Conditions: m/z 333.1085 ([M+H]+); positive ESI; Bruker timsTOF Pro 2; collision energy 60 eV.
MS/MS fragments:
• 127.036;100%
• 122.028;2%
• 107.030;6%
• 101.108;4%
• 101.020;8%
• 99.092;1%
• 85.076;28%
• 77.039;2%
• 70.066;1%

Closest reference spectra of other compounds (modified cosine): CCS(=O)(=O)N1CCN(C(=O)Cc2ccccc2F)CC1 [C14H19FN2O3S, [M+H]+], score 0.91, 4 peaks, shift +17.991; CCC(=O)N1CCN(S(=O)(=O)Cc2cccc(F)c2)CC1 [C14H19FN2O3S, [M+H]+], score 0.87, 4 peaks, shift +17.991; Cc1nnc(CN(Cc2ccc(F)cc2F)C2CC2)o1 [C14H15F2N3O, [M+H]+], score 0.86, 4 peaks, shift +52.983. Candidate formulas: C8H18ClFN6O5 (+0.3 ppm), C14H18F2N2O3S (+1.8 ppm), C25H13F (+3.3 ppm), C12H17F5N2OS (+9.2 ppm); 81 CHNOPSFCl formulas within 10 ppm. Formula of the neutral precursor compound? C14H18F2N2O3S. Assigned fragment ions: 127.036 C7H5F2+, 101.108 C5H13N2+. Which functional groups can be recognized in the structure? amide, sulfonamide, benzene ring, piperazine, aryl fluoride. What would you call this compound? 2-(2,5-difluorophenyl)-1-[(3S)-4-methanesulfonyl-3-methylpiperazin-1-yl]ethan-1-one. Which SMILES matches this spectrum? CC1CN(C(=O)Cc2cc(F)ccc2F)CCN1S(C)(=O)=O.
